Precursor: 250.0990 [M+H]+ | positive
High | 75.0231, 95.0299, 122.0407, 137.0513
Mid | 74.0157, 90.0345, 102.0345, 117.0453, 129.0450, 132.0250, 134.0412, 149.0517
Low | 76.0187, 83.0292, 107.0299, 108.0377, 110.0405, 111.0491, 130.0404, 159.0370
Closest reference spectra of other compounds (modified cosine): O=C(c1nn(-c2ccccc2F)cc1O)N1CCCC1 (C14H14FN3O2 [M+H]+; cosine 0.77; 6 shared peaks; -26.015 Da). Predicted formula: C12H12FN3O2. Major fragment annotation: 159.0370 C9H4FN2+; 95.0299 C6H4F+; 75.0231 C6H3+. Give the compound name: ethyl 5-amino-1-(2-fluorophenyl)-1H-imidazole-4-carboxylate. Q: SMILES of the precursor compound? CCOC(=O)c1ncn(-c2ccccc2F)c1N. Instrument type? Bruker timsTOF Pro 2. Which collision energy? 60 eV. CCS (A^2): 152.9.
